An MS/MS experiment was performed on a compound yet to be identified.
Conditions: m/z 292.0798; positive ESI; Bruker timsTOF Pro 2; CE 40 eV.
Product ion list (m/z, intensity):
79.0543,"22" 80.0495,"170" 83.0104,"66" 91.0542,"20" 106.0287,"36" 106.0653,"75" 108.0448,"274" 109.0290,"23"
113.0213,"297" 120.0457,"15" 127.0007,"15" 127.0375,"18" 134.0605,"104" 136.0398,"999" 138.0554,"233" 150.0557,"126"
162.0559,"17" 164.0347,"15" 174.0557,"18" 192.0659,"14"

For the [M+H]+ case the neutral comes to 292.0798 - 1.0073 = 291.0725 Da.
Taking C12H12F3NO4 from the 43 candidates at 10 ppm (+2.3 ppm error, RDBE 6).
Candidate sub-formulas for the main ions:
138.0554 C7H8NO2+, loss of C5H5F3O2
136.0398 C7H6NO2+, loss of C5H7F3O2
113.0213 C3H4F3O+, loss of C9H9NO3
108.0448 C6H6NO+, loss of C6H7F3O3
80.0495 C5H6N+, loss of C7H7F3O4
Which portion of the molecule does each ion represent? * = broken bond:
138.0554 *Nc1ccc2c(c1)OCO2
136.0398 *Nc1ccc2c(c1)OCO2
113.0213 *COCC(F)(F)F
Identified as O=C(CCOCC(F)(F)F)Nc1ccc2c(c1)OCO2 (molecular formula C12H12F3NO4).
